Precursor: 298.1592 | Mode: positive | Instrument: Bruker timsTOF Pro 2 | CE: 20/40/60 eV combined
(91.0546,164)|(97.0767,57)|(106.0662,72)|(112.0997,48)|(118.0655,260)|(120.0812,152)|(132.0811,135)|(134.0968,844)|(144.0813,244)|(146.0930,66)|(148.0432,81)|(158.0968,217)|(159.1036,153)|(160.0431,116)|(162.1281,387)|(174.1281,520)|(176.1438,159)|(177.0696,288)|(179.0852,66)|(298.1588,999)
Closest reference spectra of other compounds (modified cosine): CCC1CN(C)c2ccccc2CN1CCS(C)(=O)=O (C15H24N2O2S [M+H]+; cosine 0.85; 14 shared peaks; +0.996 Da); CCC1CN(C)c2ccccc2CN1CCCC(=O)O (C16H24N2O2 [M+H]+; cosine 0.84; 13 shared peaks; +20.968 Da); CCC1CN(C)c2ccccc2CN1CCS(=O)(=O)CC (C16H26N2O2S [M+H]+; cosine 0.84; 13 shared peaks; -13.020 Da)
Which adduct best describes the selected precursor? [M+H]+
What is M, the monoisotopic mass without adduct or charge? 297.1511
Possible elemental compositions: C14H23N3O2S (+2.8 ppm), C11H21F2N3O4 (+6.4 ppm), C16H24ClNO2 (+8.0 ppm), C15H24NO3P (+8.6 ppm); 20 CHNOPSFCl formulas within 10 ppm
Which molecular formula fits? C14H23N3O2S
What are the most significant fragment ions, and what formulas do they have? 174.1281 C12H16N+; 162.1281 C11H16N+; 134.0968 C9H12N+
Telltale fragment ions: 91.0546 = benzyl/tropylium
Resolved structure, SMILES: CCC1CN(C)c2ccccc2CN1CCS(N)(=O)=O
